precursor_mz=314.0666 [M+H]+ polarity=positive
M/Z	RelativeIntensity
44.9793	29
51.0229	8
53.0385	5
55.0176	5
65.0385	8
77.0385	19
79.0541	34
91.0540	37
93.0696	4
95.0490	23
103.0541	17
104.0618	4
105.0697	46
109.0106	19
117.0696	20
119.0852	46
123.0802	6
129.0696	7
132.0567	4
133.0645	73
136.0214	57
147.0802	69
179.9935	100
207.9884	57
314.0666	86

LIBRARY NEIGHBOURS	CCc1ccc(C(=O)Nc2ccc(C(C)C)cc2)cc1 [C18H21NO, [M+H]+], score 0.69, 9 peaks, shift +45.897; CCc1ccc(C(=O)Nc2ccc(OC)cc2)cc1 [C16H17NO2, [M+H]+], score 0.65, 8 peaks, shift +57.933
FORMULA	C17H15NOS2
SMILES	Cc1ccc(C(=O)CSc2nc3ccccc3s2)c(C)c1
INSTRUMENT	Orbitrap ID-X, MSn scans merged into one pseudo-MS2
COLLISION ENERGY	NCE 20/30/40/60 merged
